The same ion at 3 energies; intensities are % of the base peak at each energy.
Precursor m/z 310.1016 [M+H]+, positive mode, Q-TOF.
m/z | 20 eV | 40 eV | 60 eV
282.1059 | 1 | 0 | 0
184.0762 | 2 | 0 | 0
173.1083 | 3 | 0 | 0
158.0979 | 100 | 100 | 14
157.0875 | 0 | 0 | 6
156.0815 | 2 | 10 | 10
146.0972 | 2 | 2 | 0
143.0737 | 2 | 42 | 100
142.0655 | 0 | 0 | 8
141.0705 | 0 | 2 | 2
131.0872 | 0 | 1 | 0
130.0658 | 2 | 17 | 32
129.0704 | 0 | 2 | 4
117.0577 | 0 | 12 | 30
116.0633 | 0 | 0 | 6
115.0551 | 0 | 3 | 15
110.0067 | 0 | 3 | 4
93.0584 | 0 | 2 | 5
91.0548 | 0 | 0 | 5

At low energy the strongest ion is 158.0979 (C11H12N+), but at high energy 143.0737 (C10H9N+) outgrows it.
FORMULA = C17H15N3OS
SMILES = c1csc(-c2noc(CN3CC4(CC4)c4ccccc43)n2)c1
NAME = 1'-{[3-(thiophen-2-yl)-1,2,4-oxadiazol-5-yl]methyl}-1',2'-dihydrospiro[cyclopropane-1,3'-indole]
